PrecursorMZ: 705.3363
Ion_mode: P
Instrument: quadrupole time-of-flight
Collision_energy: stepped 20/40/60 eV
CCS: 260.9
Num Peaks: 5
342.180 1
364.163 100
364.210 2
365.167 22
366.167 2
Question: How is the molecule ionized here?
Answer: [2M+Na]+
Question: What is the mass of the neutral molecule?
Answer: 341.1739
Question: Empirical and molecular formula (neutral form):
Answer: C19H23N3O3
Question: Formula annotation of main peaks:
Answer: 364.163 C19H23N3NaO3+
